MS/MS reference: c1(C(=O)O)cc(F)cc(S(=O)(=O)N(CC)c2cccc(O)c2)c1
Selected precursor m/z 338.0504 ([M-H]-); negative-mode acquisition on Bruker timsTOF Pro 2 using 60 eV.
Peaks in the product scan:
- MEDIUM [5-30%]: 75.0249,111.0254,120.0455,134.0619,158.9915,159.0611,200.0520
- STRONG [30-100%]: 95.0310
Collision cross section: 166.8
